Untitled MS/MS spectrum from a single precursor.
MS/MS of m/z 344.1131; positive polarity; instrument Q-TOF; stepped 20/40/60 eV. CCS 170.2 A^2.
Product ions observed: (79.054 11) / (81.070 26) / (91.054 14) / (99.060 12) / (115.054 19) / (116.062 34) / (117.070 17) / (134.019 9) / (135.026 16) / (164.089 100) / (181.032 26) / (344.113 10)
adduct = [M+H]+
diagnostic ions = 91.054 = benzyl/tropylium
formula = C16H19F2NO3S
groups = amide; benzene ring
smiles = O=C(NC1CCS(=O)(=O)c2ccccc21)C1(C(F)F)CCCC1
